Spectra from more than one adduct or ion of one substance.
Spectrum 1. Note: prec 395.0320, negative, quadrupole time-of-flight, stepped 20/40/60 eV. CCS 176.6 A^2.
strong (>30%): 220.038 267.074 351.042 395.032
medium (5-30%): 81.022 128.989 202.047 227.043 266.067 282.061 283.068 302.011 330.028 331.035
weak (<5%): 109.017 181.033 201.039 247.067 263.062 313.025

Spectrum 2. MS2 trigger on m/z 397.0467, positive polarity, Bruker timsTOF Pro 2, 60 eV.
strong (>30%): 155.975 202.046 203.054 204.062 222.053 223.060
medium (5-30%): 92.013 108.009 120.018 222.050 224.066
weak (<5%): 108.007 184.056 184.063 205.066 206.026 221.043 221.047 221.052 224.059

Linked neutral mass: 396.0393 from 395.0320 as [M-H]-; 396.0394 from 397.0467 as [M+H]+
{"formula": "C17H11F3N2O4S", "fragments": "from the [M-H]- precursor, 351.042 C16H10F3N2O2S-, 331.035 C16H9F2N2O2S-, 220.038 C12H5F3N-, 202.047 C12H6F2N-, 128.989 C4H3NO2S-", "smiles": "O=C(O)c1cc(S(=O)(=O)Nc2ccccc2-c2cc(F)c(F)c(F)c2)c[nH]1"}
